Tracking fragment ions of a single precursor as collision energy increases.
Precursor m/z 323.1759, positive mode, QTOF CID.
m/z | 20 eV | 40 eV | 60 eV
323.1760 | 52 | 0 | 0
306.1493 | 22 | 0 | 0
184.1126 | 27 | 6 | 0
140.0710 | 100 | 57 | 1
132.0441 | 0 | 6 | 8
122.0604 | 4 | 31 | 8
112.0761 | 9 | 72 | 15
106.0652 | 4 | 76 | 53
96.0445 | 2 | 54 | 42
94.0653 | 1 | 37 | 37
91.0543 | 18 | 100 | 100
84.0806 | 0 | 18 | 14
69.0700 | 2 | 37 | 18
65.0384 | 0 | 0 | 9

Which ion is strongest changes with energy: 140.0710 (C7H10NO2+) at the low end, 91.0543 (C7H7+) at the high end.
What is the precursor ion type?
[M+H]+
Fragment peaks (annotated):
306.1493 C20H20NO2+; 184.1126 C13H14N+; 140.0710 C7H10NO2+; 122.0604 C7H8NO+; 112.0761 C6H10NO+; 106.0652 C7H8N+; 96.0445 C5H6NO+; 94.0653 C6H8N+
Elemental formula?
C20H22N2O2
Enter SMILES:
CC1CC(C(=O)Nc2ccccc2Cc2ccccc2)CC(=O)N1
